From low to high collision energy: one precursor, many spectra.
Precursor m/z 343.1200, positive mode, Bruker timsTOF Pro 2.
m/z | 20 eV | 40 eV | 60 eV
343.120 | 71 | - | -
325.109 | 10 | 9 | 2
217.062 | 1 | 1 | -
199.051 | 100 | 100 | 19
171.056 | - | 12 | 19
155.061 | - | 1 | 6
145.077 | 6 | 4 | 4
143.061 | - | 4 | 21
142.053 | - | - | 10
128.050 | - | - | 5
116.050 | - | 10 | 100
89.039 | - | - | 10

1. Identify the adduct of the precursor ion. [M+H]+
2. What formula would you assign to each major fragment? 199.051 C11H7N2O2+; 171.056 C10H7N2O+; 143.061 C9H7N2+; 142.053 C9H6N2+
3. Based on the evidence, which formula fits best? C20H14N4O2
4. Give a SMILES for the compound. c1cccc(-c2ccc(C(=O)Nc3cccc4cccnc34)c(=O)[nH]2)n1
